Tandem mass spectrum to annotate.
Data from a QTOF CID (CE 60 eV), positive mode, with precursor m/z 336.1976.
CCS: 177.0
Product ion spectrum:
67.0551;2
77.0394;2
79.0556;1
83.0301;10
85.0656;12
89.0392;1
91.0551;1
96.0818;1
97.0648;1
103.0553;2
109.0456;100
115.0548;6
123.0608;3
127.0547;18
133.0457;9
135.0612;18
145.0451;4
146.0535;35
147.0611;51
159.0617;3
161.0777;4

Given [M+H]+, one obtains M = 336.1976 - 1.0073 = 335.1903 Da.
Elemental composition C19H26FNO3 (+1.9 ppm, RDBE 7), picked from 23 formulas within 10 ppm.
Sub-formulas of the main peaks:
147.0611 C10H8F+, loss of C9H19NO3
146.0535 C10H7F+, loss of C9H20NO3
135.0612 C9H8F+, loss of C10H19NO3
127.0547 C10H7+, loss of C9H20FNO3
109.0456 C7H6F+, loss of C12H21NO3; fluorobenzyl
These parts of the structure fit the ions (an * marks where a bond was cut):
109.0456 *Cc1ccc(F)cc1
All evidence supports C19H26FNO3 with the connectivity O=C(NCC1(Cc2ccc(F)cc2)CCCC1O)C1CCOCC1.
